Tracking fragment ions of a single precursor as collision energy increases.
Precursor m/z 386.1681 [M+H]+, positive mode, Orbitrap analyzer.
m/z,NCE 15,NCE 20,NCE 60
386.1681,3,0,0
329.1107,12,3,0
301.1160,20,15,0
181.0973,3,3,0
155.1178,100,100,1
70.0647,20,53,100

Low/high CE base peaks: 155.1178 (C8H15N2O+) / 70.0647 (C4H8N+).
{"fragments": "329.1107 C15H16F3N2O3+, 301.1160 C14H16F3N2O2+, 155.1178 C8H15N2O+, 70.0647 C4H8N+", "formula": "C18H22F3N3O3", "smiles": "O=C(NC1CC1)C1CCCN1C(=O)NCCc1ccc(OC(F)(F)F)cc1"}
